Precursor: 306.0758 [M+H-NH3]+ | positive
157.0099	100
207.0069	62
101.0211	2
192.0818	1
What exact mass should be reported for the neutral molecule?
322.0941
Assigned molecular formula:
C13H14F4N2O3
Give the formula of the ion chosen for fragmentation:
C13H12F4NO3+
Ring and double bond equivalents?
6
Annotation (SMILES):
O(c1cc(F)c(C(=O)NC(C(N)=O)C(C)C)c(F)c1)C(F)F
Which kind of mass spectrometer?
Bruker timsTOF Pro 2
Collision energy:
40 eV
